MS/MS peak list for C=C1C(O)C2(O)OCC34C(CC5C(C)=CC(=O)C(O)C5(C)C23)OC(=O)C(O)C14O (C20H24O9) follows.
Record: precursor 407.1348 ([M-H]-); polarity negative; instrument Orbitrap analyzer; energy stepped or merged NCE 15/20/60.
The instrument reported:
mz,intensity,formula
44.9978,6,CHO2-
121.0655,3,C8H9O-
125.0241,14,C6H5O3-
137.0604,7,C8H9O2-
149.0606,5,C9H9O2-
163.0397,3,C9H7O3-
283.0963,7,C17H15O4-
299.1278,64,C18H19O4-
315.1227,6,C18H19O5-
343.1173,100,C19H19O6-
345.1328,9,C19H21O6-
389.1226,23,C20H21O8-
